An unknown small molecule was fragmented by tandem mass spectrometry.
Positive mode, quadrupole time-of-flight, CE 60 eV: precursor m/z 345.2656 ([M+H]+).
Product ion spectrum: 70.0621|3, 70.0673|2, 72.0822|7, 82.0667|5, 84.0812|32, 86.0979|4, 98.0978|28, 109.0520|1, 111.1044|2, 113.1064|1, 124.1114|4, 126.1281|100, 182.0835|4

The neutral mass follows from [M+H]+ as 345.2656 - 1.0073 = 344.2583 Da.
formula_candidates=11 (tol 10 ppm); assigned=C20H32N4O; error=+2.1 ppm; rdbe=7
Observed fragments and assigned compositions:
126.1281 C8H16N+, loss of C12H17N3O
124.1114 C8H14N+, loss of C12H19N3O
98.0978 C6H12N+, loss of C14H21N3O
86.0979 C5H12N+, loss of C15H21N3O
84.0812 C5H10N+, loss of C15H23N3O; tetrahydropyridinium (piperidine type)
82.0667 C5H8N+, loss of C15H25N3O
72.0822 C4H10N+, loss of C16H23N3O
Candidate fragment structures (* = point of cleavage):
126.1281 *C1CCN(CCC)CC1
124.1114 *C1CCN(CCC)CC1
82.0667 *C1CCN(*)CC1
Record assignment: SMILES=CCCN1CCC(N2CCN(C(=O)CCc3cccnc3)CC2)CC1; formula=C20H32N4O
